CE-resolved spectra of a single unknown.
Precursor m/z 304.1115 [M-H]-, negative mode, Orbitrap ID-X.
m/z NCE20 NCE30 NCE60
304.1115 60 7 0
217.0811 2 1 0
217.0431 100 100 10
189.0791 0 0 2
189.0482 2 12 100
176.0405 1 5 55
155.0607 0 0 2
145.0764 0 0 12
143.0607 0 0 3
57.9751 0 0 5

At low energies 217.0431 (C11H9N2OS-) dominates the spectrum; 189.0482 (C10H9N2S-) does so at high energies.
formula	C15H19N3O2S
smiles	Cc1ccc2[nH]c(SCC(=O)N3CCOCC3)nc2c1C
